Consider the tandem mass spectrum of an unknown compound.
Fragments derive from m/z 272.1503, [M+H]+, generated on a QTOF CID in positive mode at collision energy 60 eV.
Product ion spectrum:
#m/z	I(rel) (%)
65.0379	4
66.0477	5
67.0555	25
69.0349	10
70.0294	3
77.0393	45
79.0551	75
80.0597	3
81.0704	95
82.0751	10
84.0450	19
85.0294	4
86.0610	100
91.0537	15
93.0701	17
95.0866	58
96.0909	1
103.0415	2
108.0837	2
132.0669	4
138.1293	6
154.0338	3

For [M+H]+ the neutral molecule weighs 272.1503 - 1.0073 = 271.1430.
Mass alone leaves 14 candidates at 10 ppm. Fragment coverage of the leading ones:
C13H21NO5 +3.9 ppm, 96%
C11H18FN5O2 -5.3 ppm, 97%
C12H22N3O2P -7.2 ppm, 96%
Although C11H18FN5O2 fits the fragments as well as C13H21NO5 does, the formula is C13H21NO5 (+3.9 ppm, RDBE 4).
Sub-formulas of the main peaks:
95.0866 C7H11+, loss of C6H11NO5
93.0701 C7H9+, loss of C6H13NO5
91.0537 C7H7+, loss of C6H15NO5
86.0610 C4H8NO+, loss of C9H14O4
84.0450 C4H6NO+, loss of C9H16O4
81.0704 C6H9+, loss of C7H13NO5
79.0551 C6H7+, loss of C7H15NO5
77.0393 C6H5+, loss of C7H17NO5
67.0555 C5H7+, loss of C8H15NO5
Here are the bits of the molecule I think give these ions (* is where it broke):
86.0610 *C1CN(*)CCO1
84.0450 *C1CN(*)CCO1
Final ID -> CC1CCC(CCC(=O)N2CCOC(C(=O)O)C2)O1 | C13H21NO5
